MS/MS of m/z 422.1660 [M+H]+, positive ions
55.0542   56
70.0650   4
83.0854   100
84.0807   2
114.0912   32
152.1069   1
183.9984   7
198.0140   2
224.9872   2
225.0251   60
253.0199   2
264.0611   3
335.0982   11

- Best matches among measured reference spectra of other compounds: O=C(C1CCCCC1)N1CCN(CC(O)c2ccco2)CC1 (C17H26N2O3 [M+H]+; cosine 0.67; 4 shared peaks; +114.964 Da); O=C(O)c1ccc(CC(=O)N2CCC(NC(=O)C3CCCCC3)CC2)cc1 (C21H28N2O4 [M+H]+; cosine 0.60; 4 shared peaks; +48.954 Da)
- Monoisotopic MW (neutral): 421.1591
- Deduce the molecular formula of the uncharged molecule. C21H28ClN3O2S
- Neutral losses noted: C4H9NO (morpholine) to 335.0982
- Proposed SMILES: n1c(N(CCN2CCOCC2)C(=O)C2CCCCC2)sc2ccc(Cl)c(C)c12
- Instrument: Orbitrap ID-X
- CE: 60% (normalized)
